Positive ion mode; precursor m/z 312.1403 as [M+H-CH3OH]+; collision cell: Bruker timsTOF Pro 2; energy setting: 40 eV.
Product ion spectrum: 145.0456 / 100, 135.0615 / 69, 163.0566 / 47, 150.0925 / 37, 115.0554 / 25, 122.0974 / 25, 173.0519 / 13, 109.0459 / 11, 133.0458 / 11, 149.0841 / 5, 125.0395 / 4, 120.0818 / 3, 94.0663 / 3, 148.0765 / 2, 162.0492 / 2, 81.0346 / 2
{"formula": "C20H22FNO3", "smiles": "COCc1ccc(C2CCCN2C(=O)C2CC2c2ccc(F)cc2)o1"}
